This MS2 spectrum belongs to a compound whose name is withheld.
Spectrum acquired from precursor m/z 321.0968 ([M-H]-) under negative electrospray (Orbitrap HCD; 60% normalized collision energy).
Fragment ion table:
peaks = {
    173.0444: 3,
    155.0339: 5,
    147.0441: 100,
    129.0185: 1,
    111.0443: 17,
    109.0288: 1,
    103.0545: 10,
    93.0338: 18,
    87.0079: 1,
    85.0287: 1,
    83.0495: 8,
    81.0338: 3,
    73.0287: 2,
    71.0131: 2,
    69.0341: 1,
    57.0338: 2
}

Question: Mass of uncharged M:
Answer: 322.1053
Question: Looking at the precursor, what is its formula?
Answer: C16H17O7-
Question: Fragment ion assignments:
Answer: 147.0441 C9H7O2-; 111.0443 C6H7O2-; 93.0338 C6H5O-
Question: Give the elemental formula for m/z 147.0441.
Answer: C9H7O2-
Question: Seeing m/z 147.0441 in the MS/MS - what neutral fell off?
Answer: C7H10O5
Question: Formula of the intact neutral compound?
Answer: C16H18O7
Question: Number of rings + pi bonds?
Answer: 8
Question: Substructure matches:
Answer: carboxylic acid, ester, alcohol, benzene ring
Question: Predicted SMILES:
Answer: O=C(C=Cc1ccccc1)OC1CC(O)(C(=O)O)CC(O)C1O
Question: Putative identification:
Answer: 5-O-Cinnamoylquinic acid
